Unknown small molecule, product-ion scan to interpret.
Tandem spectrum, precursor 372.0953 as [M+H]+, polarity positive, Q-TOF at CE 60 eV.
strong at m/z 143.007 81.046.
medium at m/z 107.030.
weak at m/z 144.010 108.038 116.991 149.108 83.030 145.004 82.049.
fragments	108.038 C7H5F+; 107.030 C7H4F+
formula	C16H19ClFN3O2S
rdbe	8
groups	sulfonamide; benzene ring; pyrazole; aryl fluoride; aryl chloride
smiles	O=S(=O)(Cc1ccc(Cl)c(F)c1)NCc1ccn(C2CCCC2)n1
